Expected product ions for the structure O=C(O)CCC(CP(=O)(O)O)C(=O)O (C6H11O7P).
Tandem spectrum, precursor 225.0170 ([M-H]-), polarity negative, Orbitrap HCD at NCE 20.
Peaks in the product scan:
<peaks>
207.0055 1.00 [C6H8O6P-]
225.0161 0.41 [C6H10O7P-]
188.9952 0.08 [C6H6O5P-]
163.0160 0.04 [C5H8O4P-]
</peaks>
